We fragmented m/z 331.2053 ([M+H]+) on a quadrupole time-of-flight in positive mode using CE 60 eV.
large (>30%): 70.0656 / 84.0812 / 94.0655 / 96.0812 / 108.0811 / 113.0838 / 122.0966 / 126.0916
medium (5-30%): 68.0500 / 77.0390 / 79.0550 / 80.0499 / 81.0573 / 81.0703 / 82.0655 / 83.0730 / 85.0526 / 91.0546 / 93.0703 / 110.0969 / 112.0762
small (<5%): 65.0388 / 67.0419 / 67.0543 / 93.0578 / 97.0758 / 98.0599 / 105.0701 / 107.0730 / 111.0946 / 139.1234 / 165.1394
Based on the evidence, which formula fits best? C16H30N2O3S. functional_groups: amide; sulfonamide; pyrrolidine. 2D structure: CC(=O)N(CC1CCCN1S(=O)(=O)CCC(C)(C)C)C1CC1. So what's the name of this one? N-cyclopropyl-N-{[1-(3,3-dimethylbutanesulfonyl)pyrrolidin-2-yl]methyl}acetamide.
